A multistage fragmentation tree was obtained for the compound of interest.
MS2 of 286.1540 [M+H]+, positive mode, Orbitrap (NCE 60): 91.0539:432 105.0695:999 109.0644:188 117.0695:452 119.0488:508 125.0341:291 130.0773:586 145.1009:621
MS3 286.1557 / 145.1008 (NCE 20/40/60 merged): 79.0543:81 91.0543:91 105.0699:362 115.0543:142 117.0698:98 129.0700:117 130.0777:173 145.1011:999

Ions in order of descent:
C16H20N3O2+, minus C5H7N3O2 gives C11H13+
Question: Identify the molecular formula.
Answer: C16H19N3O2
Question: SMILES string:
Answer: Cc1cc(NC(=O)N2CCC(c3ccccc3C)C2)no1
